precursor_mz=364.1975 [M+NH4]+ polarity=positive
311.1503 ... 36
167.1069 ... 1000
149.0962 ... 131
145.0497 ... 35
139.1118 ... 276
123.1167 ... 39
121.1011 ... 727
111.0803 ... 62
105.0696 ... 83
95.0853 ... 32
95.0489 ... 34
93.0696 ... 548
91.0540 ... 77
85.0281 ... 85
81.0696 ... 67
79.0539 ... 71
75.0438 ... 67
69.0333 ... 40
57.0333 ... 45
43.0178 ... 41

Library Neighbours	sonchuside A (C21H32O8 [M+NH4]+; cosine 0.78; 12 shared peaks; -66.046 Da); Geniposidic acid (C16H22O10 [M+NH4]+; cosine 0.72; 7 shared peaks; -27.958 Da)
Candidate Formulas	C17H22N4O4 (-1.2 ppm), C19H29Cl2F (+1.8 ppm), C12H22F4N4O3 (+2.5 ppm), C16H26O8 (+2.6 ppm), C16H25F2N2O2P (+4.3 ppm); 28 CHNOPSFCl formulas within 5 ppm
Formula	C16H26O8
Fragments	167.1069 C10H15O2+, 149.0962 C10H13O+, 139.1118 C9H15O+, 121.1011 C9H13+, 93.0696 C7H9+
Class	Lipids and lipid-like molecules > Prenol lipids > Terpene glycosides
Np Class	Terpenoids; Monoterpenoids
Smiles	C1(CO)OC(OC(=O)C(C)=CCCC(C)=CCO)C(O)C(O)C1O
Name	[(2S,3R,4S,5S,6R)-3,4,5-trihydroxy-6-(hydroxymethyl)oxan-2-yl] (2E,6E)-8-hydroxy-2,6-dimethylocta-2,6-dienoate
Instrument	Orbitrap ID-X
Collision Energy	merged NCE 15/20/60
